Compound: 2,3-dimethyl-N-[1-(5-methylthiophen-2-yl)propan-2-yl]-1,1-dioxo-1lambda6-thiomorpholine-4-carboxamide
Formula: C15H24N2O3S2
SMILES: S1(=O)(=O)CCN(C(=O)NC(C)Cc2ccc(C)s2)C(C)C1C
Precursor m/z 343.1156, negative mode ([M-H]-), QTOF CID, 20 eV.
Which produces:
{"mz": [162.0595, 223.0875, 223.0904, 223.0984], "intensity": [100, 2, 9, 7]}
Ion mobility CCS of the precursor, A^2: 183.5
